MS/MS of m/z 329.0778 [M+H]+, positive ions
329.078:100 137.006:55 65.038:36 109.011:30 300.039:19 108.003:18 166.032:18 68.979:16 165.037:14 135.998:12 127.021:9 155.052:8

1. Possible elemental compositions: C17H16N2OS2 (+0.4 ppm), C9H17F5N2OS2 (+0.8 ppm), C12H8F4N6O (+2.9 ppm), C11H19Cl2FN4S (+4.2 ppm); 43 CHNOPSFCl formulas within 5 ppm
2. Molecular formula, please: C17H16N2OS2
3. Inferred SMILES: S(CC)c1cccc(C(=O)Nc2ccc3nc(C)sc3c2)c1
4. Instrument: Orbitrap ID-X, MSn scans merged into one pseudo-MS2
5. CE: stepped or merged NCE 20/40/45/60
